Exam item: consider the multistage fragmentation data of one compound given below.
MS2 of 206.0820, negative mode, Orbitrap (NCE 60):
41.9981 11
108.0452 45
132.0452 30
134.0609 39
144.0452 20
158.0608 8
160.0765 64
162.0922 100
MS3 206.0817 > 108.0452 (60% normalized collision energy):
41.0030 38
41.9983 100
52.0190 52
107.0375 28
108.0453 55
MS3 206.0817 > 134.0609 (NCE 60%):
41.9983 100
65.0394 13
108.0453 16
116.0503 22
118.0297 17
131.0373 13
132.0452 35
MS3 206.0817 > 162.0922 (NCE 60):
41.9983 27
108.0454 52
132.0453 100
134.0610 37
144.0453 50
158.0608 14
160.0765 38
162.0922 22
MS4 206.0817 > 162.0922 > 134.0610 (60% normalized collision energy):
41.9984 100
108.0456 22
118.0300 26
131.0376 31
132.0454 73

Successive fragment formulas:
C11H12NO3- -(C5H6O2)-> C6H6NO-
C11H12NO3- -(C3H4O2)-> C8H8NO-
C11H12NO3- -(CO2)-> C10H12NO- -(C2H4)-> C8H8NO-
Q: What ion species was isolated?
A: [M-H]-
Q: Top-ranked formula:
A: C11H13NO3
Q: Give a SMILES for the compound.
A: O=C(O)c1cc2c([nH]c1=O)CCCCC2
